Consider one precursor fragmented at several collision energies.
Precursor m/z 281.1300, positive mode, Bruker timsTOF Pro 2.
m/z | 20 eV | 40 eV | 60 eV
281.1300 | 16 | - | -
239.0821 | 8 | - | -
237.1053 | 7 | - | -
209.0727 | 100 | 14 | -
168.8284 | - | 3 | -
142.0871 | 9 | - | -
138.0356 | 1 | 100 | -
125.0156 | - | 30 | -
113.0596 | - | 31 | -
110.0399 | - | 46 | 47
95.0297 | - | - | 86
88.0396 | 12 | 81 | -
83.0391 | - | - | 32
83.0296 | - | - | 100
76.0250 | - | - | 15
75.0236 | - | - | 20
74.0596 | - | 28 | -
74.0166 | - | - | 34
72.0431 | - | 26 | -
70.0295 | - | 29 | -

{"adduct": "[M+H]+", "fragments": "209.0727 C10H10FN2O2+; 138.0356 C7H5FNO+; 113.0596 C6H9O2+; 110.0399 C6H5FN+; 95.0297 C6H4F+; 88.0396 C3H6NO2+; 74.0596 C3H8NO+; 72.0431 C3H6NO+", "formula": "C14H17FN2O3", "smiles": "CC1CCOCCN1C(=O)C(=O)Nc1cccc(F)c1"}
